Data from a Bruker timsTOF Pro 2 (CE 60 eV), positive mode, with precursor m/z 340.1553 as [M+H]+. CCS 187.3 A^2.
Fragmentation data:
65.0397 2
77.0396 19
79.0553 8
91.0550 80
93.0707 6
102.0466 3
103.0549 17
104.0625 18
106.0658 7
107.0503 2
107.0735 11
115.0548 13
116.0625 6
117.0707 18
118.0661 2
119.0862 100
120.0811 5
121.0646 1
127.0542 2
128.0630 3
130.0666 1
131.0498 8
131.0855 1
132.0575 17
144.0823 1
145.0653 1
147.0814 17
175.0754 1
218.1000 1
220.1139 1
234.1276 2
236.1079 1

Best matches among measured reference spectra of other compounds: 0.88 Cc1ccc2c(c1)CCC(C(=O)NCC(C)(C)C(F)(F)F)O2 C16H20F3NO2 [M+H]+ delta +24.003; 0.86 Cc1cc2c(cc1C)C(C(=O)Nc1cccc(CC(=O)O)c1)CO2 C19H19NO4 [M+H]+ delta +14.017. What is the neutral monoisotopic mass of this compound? 339.1471. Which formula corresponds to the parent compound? C20H21NO4. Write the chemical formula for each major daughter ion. 119.0862 C9H11+, 117.0707 C9H9+, 104.0625 C8H8+, 91.0550 C7H7+, 77.0396 C6H5+. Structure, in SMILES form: Cc1cc(C)c(C(=O)O)cc1NC(=O)C1COc2cc(C)c(C)cc21. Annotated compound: 5-(5,6-dimethyl-2,3-dihydro-1-benzofuran-3-amido)-2,4-dimethylbenzoic acid.
